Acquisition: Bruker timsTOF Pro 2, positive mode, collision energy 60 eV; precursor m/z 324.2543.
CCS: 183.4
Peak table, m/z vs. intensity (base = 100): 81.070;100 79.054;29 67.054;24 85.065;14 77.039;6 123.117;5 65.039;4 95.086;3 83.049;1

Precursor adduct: [M+H]+. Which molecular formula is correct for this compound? C19H33NO3. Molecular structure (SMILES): CC(C)C(OCC1CCCO1)C(=O)NC(C)C1CC2CCC1C2. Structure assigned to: N-(1-{bicyclo[2.2.1]heptan-2-yl}ethyl)-3-methyl-2-[(oxolan-2-yl)methoxy]butanamide.
